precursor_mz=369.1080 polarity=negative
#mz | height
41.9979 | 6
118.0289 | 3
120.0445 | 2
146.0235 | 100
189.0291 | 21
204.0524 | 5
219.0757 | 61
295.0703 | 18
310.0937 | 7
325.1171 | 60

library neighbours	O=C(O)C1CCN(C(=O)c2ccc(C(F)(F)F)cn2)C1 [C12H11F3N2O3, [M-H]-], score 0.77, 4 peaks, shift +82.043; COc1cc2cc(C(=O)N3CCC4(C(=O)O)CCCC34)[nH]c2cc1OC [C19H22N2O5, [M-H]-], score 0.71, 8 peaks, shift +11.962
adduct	[M-H]-
neutral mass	370.1165
formula	C19H18N2O6
fragments	325.1171 C18H17N2O4-; 310.0937 C17H14N2O4-; 295.0703 C16H11N2O4-; 219.0757 C11H11N2O3-; 146.0235 C8H4NO2-
neutral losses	CO2 (carbon dioxide) to 325.1171
rdbe	12
class	Organic acids and derivatives > Carboxylic acids and derivatives
smiles	COc1ccc(OC)c2[nH]c(C(=O)NC(C(=O)O)c3ccc(O)cc3)cc12
instrument	Orbitrap ID-X
collision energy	stepped or merged NCE 15/20/60
